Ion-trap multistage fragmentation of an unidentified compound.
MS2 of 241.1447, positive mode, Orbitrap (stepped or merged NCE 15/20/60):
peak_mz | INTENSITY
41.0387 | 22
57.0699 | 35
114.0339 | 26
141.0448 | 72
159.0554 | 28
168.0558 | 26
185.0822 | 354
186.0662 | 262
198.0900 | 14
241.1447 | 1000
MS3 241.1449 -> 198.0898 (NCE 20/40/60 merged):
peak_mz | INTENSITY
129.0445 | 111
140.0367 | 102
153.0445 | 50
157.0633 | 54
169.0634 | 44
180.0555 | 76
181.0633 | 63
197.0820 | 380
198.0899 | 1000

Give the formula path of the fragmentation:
C14H17N4+ -(C3H7)-> C11H10N4+
adduct: [M+H]+
formula: C14H16N4
name: Imiquimod
smiles: c1(N)nc2ccccc2c2c1ncn2CC(C)C
